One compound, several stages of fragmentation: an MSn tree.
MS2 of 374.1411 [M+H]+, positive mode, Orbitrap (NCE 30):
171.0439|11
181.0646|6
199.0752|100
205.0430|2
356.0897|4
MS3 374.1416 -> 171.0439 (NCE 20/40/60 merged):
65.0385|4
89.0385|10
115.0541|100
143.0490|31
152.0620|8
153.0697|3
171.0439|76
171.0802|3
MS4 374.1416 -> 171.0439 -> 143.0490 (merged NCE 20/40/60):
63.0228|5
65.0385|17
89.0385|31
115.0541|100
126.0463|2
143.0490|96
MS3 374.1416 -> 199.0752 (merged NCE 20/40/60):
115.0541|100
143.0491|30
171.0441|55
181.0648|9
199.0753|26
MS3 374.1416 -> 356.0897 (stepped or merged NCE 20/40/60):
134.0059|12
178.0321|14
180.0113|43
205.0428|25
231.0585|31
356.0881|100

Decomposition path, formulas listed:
C20H24NO4S+ -(C9H17NO2S)-> C11H7O2+ -(CO)-> C10H7O+
C20H24NO4S+ -(C7H13NO2S)-> C13H11O2+
1. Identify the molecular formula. C20H23NO4S
2. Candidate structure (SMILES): CCOc1ccc2ccccc2c1C(=O)N1CCC(SCC(=O)OC)C1
